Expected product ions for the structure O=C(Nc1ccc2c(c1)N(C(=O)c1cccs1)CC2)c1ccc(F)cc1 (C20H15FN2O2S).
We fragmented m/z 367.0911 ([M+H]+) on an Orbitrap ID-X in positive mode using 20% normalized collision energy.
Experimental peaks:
strong (>30%): 367.0903 [C20H16FN2O2S+]
medium (5-30%): 110.9896 [C5H3OS+] 123.0238 [C7H4FO+] 283.0877 [C16H12FN2O2+] 301.0982
weak (<5%): 162.0545 255.0920 349.0803 [C20H14FN2OS+]
